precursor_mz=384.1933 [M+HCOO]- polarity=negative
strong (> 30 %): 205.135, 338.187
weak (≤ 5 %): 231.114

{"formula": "C20H25N3O2", "smiles": "Cc1ccc(C)c(C(C)NC(=O)CNC(=O)NCc2ccccc2)c1", "instrument": "Bruker timsTOF Pro 2", "collision_energy": "20 eV", "ccs": "195.5"}
